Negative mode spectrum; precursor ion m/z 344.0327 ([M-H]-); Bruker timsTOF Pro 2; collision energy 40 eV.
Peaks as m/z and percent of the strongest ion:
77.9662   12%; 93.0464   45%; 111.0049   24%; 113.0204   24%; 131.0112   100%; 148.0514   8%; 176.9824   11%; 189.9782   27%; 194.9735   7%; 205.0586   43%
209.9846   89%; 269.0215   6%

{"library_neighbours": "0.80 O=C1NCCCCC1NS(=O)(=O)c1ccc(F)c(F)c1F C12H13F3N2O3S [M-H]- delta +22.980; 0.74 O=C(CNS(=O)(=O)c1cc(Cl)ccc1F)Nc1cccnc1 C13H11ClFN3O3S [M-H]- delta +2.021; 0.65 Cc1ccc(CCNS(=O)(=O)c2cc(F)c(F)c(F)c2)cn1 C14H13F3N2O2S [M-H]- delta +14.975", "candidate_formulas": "C8H13F5NO6P (-0.3 ppm), C13H10F3N3O3S (+1.4 ppm), C10H14ClF6NOS (+3.2 ppm), C21H9F2NS (-7.0 ppm); 114 CHNOPSFCl formulas within 10 ppm", "formula": "C13H10F3N3O3S", "smiles": "O=C(CNS(=O)(=O)c1cc(F)c(F)cc1F)Nc1cccnc1", "name": "N-(pyridin-3-yl)-2-(2,4,5-trifluorobenzenesulfonamido)acetamide"}
